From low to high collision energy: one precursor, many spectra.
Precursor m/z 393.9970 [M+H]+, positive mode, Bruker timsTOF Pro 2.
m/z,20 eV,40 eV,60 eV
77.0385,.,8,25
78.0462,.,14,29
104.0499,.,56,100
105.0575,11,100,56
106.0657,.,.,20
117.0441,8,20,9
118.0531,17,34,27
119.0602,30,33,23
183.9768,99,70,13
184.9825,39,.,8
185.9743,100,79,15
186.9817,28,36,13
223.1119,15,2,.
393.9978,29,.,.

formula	C14H12BrN5O2S
smiles	Cc1cc(NS(=O)(=O)c2cccc(-n3cnnn3)c2)ccc1Br
